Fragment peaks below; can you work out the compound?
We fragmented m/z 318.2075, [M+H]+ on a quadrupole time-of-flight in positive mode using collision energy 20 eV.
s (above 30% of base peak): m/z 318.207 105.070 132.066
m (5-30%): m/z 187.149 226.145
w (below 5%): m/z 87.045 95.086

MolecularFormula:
C19H27NO3
Structure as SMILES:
Cc1cccc(C2(CNC(=O)C3COCCO3)CCCCC2)c1
